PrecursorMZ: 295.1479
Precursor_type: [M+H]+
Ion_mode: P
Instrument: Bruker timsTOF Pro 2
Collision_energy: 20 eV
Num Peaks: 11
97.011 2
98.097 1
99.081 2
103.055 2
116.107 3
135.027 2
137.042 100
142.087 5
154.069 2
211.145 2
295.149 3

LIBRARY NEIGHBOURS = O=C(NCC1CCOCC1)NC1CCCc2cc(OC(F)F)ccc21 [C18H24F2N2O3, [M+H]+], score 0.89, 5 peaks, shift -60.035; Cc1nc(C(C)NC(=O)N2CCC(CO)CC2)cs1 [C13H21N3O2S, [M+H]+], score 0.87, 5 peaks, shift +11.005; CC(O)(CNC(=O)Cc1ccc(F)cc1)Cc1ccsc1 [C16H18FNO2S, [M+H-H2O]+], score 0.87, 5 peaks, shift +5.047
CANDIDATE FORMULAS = C23H18 (-0.8 ppm), C15H22N2O2S (+1.4 ppm), C13H24FO4P (+3.4 ppm), C12H21ClF2N4 (-5.6 ppm); 25 CHNOPSFCl formulas within 10 ppm
FORMULA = C15H22N2O2S
FRAGMENTS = 142.087 C7H12NO2+; 137.042 C8H9S+
RDBE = 6
SMILES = CC1C(O)CCCN1C(=O)NC(c1cccs1)C1CC1
